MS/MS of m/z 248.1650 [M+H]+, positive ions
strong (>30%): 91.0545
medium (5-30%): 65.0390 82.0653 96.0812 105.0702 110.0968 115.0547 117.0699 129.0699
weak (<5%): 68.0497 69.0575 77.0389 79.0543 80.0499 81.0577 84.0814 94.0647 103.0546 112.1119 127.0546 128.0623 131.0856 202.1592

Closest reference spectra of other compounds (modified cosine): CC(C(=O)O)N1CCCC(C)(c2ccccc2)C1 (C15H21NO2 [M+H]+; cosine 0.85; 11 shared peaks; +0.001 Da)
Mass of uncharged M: 247.1572
Give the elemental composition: C15H21NO2
Major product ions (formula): 115.0547 C9H7+; 96.0812 C6H10N+; 91.0545 C7H7+
Can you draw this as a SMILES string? O=C(O)C(C)N1CCC(Cc2ccccc2)CC1
Instrument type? Bruker timsTOF Pro 2
Collision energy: 60 eV
Collision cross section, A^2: 161.4
